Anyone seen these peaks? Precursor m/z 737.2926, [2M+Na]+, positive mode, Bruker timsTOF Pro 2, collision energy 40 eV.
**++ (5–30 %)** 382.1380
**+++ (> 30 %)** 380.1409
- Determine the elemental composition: C19H23N3O2S
